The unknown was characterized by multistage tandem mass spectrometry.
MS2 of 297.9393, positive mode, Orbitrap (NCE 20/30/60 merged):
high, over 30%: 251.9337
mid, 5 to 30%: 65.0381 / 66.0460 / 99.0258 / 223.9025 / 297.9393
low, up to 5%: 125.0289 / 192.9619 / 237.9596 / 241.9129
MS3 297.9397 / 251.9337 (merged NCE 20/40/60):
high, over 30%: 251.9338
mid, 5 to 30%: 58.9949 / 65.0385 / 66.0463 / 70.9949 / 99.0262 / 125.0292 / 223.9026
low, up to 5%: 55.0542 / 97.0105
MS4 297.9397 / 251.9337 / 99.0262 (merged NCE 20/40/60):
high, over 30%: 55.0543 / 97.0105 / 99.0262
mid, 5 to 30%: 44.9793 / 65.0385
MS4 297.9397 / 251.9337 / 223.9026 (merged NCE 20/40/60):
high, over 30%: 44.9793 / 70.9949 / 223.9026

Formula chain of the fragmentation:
C7H9INO2S+, minus CH2O2 gives C6H7INS+, minus C2H4 gives C4H3INS+
Question: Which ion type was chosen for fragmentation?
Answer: [M+H]+
Question: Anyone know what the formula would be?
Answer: C7H8INO2S
Question: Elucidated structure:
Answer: CC(C)(C(=O)O)c1csc(I)n1
